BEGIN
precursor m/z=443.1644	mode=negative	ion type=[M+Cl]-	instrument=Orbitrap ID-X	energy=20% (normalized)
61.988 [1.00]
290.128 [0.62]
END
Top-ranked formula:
C26H24N4O
Deduced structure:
O=C(CCn1ccc2ccccc21)NC(Cc1ccccc1)c1nc2ccccc2[nH]1
